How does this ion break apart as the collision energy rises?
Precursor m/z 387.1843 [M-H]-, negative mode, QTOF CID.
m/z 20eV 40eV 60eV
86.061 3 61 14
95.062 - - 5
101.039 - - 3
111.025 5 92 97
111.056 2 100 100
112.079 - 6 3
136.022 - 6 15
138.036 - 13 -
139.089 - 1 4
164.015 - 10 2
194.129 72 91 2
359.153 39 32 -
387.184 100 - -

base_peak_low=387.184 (C20H24FN4O3-); base_peak_high=111.056 (C5H7N2O-)
1. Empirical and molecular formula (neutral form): C20H25FN4O3
2. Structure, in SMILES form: CC(C)c1nc(C2CCN(C(=O)NC3CCOc4ccc(F)cc43)CC2)no1
